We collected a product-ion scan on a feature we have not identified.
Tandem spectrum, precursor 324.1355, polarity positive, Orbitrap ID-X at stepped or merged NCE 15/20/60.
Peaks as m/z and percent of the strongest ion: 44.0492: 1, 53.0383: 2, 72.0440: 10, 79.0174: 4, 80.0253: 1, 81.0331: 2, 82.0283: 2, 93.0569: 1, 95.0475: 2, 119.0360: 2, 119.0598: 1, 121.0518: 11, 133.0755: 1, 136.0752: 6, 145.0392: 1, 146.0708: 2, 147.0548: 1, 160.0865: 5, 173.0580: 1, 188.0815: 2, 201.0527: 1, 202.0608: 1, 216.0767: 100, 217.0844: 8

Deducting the [M+H]+ adduct from the precursor gives 324.1355 - 1.0073 = 323.1282 Da.
Accurate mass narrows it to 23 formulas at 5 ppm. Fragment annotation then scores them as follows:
C15H18FN3O4 +0.3 ppm, 100%
C11H17N9OS +1.7 ppm, 100%
C9H19FN7O3P +3.5 ppm, 97%
C18H17N3O3 +3.8 ppm, 100%
Coverage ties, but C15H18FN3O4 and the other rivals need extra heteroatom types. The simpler C18H17N3O3 is right (+3.8 ppm; RDBE 12).
Major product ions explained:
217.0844 C11H11N3O2+, loss of C7H7O
216.0767 C11H10N3O2+, loss of C7H8O
160.0865 C9H10N3+, loss of C9H8O3
79.0174 C5H3O+, loss of C13H15N3O2
The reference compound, Cc1ccccc1OCc1ccc(-c2nc(C#N)c(N(C)C)o2)o1, has the formula C18H17N3O3.
